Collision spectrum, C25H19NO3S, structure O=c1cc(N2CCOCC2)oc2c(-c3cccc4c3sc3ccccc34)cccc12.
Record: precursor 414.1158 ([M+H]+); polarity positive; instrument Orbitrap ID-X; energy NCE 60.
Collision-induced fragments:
68.013 / 68; 68.049 / 101 C4H6N+; 84.081 / 71; 94.029 / 206; 112.076 / 689; 138.055 / 98; 247.058 / 890; 258.051 / 276; 259.058 / 167; 260.066 / 137; 274.044 / 69; 275.053 / 165; 303.049 / 999; 343.078 / 91; 370.091 / 154 C23H16NO2S+; 414.118 / 306 C25H20NO3S+
